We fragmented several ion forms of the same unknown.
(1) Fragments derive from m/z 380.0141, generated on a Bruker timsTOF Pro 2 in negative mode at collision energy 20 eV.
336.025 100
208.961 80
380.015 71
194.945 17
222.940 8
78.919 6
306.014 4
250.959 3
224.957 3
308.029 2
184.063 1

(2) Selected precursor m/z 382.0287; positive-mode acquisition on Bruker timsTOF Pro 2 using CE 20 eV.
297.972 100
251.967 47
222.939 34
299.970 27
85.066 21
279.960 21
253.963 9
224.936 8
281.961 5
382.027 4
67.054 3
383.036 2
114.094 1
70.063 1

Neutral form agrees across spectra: 381.0214 from 380.0141 as [M-H]-, 381.0214 from 382.0287 as [M+H]+.
{"formula": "C16H16BrNO5", "fragments": "from the [M-H]- precursor, 336.025 C15H15BrNO3-, 306.014 C14H13BrNO2-, 222.940 C9H4BrO2-, 194.945 C8H4BrO-, 78.919 Br-", "smiles": "O=C(O)CN(C(=O)c1cc2cc(Br)ccc2o1)C1CCOCC1", "name": "2-[1-(5-bromo-1-benzofuran-2-yl)-N-(oxan-4-yl)formamido]acetic acid"}
